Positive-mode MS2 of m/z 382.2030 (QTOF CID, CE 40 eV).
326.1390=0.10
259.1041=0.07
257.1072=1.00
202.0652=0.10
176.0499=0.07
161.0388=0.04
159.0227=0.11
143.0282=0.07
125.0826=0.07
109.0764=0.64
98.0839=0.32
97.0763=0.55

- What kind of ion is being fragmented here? [M+H]+
- Formula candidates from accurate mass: C15H32ClN5O2S (-2.1 ppm), C16H27N7O2S (+2.7 ppm), C13H25F2N7O4 (+5.5 ppm); 53 CHNOPSFCl formulas within 10 ppm
- Determine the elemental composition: C16H27N7O2S
- What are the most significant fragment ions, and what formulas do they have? 257.1072 C10H17N4O2S+, 109.0764 C6H9N2+, 97.0763 C5H9N2+
- Structural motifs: tertiary amine; sulfonamide; piperazine; imidazole
- Inferred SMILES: Cc1nc(S(=O)(=O)N2CCN(Cc3ncnn3C(C)(C)C)CC2)cn1C
